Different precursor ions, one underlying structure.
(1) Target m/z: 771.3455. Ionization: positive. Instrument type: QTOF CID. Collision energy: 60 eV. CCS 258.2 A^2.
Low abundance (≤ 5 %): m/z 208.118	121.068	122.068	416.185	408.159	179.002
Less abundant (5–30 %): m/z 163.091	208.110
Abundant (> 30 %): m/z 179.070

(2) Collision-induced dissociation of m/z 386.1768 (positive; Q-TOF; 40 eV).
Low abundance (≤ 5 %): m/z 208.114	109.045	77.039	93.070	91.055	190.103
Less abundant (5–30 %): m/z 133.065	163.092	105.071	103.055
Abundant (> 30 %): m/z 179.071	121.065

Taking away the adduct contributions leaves 385.1691 from 771.3455 as [2M+H]+, 385.1695 from 386.1768 as [M+H]+.
Formula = C22H24FNO4
Fragments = from the [2M+H]+ precursor, 179.070 C10H11O3+; 163.091 C11H12F+
Smiles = CC(NC(=O)C1(c2ccc(F)cc2)CCCC1)c1ccc(OCC(=O)O)cc1
Name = 2-[4-(1-{[1-(4-fluorophenyl)cyclopentyl]formamido}ethyl)phenoxy]acetic acid
